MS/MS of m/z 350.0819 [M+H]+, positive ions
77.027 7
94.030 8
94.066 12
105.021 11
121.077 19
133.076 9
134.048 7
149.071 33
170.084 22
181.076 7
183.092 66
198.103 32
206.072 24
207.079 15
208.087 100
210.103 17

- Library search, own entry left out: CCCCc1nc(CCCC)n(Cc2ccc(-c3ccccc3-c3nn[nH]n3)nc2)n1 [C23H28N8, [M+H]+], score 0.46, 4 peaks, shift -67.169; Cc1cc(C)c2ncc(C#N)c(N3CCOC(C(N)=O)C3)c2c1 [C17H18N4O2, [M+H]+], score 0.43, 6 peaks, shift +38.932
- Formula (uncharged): C15H15N3O5S
- Fragmentation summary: 208.087 C13H10N3+; 183.092 C12H11N2+; 149.071 C8H9N2O+
- Putative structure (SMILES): Cc1ccc(NS(C)(=O)=O)c(NC(=O)c2cccc(C(=O)O)n2)c1
- Instrument: Bruker timsTOF Pro 2
- Collision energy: 60 eV
- CCS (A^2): 182.0
